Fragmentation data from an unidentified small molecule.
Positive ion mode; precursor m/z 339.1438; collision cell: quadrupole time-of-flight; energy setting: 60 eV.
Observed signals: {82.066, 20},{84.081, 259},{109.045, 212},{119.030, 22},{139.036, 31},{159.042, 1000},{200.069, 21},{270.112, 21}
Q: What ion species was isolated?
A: [M+H]+
Q: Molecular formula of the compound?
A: C16H17F3N4O
Q: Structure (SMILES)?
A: O=C(Cc1ccc(C(F)(F)F)cc1)N1CCCC1Cn1ccnn1
Q: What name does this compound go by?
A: 1-[(2S)-2-[(1H-1,2,3-triazol-1-yl)methyl]pyrrolidin-1-yl]-2-[4-(trifluoromethyl)phenyl]ethan-1-one
